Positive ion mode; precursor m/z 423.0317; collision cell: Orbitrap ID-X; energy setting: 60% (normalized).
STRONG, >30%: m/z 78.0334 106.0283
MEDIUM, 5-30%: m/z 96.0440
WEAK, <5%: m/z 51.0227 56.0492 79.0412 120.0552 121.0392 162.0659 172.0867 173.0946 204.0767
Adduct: [M+H]+
Precursor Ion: C16H16IN4O2+
Formula: C16H15IN4O2
Rdbe: 11
Smiles: CC(CC(=O)Nc1ccc(I)cc1)=NNC(=O)c1cccnc1
